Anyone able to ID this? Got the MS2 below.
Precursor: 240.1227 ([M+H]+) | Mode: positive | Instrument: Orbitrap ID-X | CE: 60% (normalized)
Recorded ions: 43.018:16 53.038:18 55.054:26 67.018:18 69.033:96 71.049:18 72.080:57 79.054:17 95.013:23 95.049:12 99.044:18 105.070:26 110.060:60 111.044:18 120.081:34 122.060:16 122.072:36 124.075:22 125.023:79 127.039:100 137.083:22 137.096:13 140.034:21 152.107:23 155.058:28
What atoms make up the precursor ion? C12H18NO4+. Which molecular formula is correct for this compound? C12H17NO4. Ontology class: Organoheterocyclic compounds > Pyrans > Pyranones and derivatives. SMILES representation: COc1cc(C(NC(C)=O)C(C)C)oc(=O)c1. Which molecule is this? Campyrone C. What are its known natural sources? Aspergillus niger.
